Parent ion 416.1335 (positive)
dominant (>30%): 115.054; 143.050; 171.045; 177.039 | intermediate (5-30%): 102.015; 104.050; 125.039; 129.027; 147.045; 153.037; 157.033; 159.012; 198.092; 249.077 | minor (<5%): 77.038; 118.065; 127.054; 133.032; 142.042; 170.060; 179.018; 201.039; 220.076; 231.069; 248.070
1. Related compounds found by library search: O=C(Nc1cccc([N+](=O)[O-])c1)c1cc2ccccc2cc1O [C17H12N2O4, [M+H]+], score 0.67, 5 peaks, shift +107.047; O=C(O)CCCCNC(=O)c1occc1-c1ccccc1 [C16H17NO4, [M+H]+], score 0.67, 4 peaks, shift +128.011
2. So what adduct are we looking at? [M+H]+
3. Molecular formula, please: C20H16F3N5O2
4. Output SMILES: CC1=C(C(=O)Nc2ccccc2)C(c2cccc(O)c2)n2nc(C(F)(F)F)nc2N1
5. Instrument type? Bruker timsTOF Pro 2
6. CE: 60 eV
7. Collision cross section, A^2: 197.6
